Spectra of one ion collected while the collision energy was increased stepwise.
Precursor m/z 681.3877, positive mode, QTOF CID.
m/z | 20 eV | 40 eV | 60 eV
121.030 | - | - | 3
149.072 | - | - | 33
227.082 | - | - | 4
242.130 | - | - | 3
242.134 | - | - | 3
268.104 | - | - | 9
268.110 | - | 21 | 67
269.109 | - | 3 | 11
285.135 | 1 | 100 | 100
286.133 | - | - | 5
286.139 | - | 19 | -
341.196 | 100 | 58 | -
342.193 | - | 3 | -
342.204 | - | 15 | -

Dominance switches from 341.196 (C19H25N4O2+) to 285.135 (C15H17N4O2+) across the collision energy range.
Adduct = [2M+H]+
Fragments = 341.196 C19H25N4O2+, 285.135 C15H17N4O2+, 268.110 C15H14N3O2+, 149.072 C8H9N2O+
Formula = C19H24N4O2
Smiles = CCc1nc(C)ncc1C(=O)Nc1ccc(C(=O)NC(C)(C)C)cc1
Name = N-[4-(tert-butylcarbamoyl)phenyl]-4-ethyl-2-methylpyrimidine-5-carboxamide
